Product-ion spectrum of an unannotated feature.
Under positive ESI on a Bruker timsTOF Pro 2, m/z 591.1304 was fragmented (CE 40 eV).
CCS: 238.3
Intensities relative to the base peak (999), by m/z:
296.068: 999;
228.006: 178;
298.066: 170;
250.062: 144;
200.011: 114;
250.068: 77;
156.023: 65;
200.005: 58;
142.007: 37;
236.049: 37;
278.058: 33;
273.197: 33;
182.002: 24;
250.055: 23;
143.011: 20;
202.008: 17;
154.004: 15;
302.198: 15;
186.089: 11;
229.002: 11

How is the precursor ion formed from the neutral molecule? [2M+H]+. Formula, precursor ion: C28H29Cl2N2O8+. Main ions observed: 296.068 C14H15ClNO4+; 278.058 C14H13ClNO3+; 250.062 C13H13ClNO2+; 228.006 C9H7ClNO4+; 200.011 C8H7ClNO3+; 156.023 C7H7ClNO+. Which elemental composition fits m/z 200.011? C8H7ClNO3+. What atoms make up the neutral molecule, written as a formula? C14H14ClNO4. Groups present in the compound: carboxylic acid, amide, benzene ring, aryl chloride. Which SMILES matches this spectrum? O=C(O)COc1ccc(NC(=O)C2CC=CC2)cc1Cl. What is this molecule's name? 2-[2-chloro-4-(cyclopent-3-ene-1-amido)phenoxy]acetic acid.
